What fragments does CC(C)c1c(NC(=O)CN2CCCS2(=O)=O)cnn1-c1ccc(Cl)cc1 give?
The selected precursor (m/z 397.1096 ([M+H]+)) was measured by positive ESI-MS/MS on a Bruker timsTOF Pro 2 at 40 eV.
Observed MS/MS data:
134.0278 [100] 206.0487 [4] 234.0433 [3] 236.0947 [3] 248.0960 [5] 262.0750 [14] 263.0726 [3] 305.1171 [14] 355.0627 [9] 397.1103 [5]
